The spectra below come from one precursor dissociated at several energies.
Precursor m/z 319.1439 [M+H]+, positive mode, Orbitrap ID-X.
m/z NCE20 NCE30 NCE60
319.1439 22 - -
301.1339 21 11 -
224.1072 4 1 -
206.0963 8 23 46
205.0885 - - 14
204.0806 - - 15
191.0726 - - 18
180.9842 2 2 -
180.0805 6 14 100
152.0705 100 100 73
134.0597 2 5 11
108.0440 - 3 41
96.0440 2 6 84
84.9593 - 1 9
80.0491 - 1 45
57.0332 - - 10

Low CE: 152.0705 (C8H10NO2+) most intense. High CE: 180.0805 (C13H10N+) most intense.
FRAGMENTS: 301.1339 C20H17N2O+, 206.0963 C15H12N+, 205.0885 C15H11N+, 204.0806 C15H10N+, 191.0726 C14H9N+, 180.0805 C13H10N+, 152.0705 C8H10NO2+, 134.0597 C8H8NO+
FORMULA: C20H18N2O2
SMILES: OC(COc1ccccn1)Cn1c2ccccc2c2ccccc21
NAME: 1-(9H-carbazol-9-yl)-3-(pyridin-2-yloxy)propan-2-ol
